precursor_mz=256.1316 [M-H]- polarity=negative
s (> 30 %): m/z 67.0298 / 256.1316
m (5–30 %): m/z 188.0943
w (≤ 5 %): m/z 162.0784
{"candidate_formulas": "C12H15N7 (-0.1 ppm), C14H18F3N (-1.0 ppm), C9H16FN7O (-4.5 ppm); 4 CHNOPSFCl formulas within 5 ppm", "formula": "C12H15N7", "fragments": "188.0943 C9H10N5-; 162.0784 C7H8N5-; 67.0298 C3H3N2-", "smiles": "Cc1nc(NCCn2cccn2)c2cnn(C)c2n1", "instrument": "Orbitrap ID-X", "collision_energy": "NCE 20/30/60 merged"}
